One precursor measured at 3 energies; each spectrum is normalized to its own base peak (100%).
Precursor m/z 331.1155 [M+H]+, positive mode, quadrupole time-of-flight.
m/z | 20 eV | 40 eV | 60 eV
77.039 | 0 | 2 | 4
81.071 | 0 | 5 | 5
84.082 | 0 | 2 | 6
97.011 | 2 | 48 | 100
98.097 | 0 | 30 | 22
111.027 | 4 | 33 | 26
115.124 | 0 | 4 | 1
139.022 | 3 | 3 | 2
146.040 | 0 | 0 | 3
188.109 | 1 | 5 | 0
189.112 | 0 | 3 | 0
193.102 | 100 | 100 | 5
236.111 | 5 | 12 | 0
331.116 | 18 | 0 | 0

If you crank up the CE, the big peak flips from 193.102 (C7H17N2O2S+) to 97.011 (C5H5S+).
FORMULA	C14H22N2O3S2
SMILES	CS(=O)(=O)NCC1CCCCN1C(=O)CCc1ccsc1
